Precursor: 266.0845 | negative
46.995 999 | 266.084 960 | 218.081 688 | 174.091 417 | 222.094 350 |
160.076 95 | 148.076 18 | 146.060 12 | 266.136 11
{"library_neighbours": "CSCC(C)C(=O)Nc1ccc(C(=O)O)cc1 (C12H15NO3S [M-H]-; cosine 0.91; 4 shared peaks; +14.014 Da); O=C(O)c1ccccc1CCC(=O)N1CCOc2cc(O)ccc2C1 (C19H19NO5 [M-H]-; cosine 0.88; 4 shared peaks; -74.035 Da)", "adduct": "[M-H]-", "formula": "C13H17NO3S", "smiles": "c1cc(C(=O)NC(CCSC)C(=O)O)ccc1C", "instrument": "Orbitrap ID-X", "collision_energy": "NCE 20"}
